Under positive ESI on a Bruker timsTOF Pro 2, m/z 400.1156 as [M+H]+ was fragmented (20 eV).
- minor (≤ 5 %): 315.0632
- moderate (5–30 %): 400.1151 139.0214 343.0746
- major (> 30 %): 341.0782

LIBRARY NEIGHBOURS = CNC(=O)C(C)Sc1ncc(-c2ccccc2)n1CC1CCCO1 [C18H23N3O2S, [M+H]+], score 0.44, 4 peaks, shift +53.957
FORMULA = C20H21N3O2S2
SMILES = CC(=O)NC(C)c1ccc(-c2csc(NC(=O)c3cc(C)c(C)s3)n2)cc1
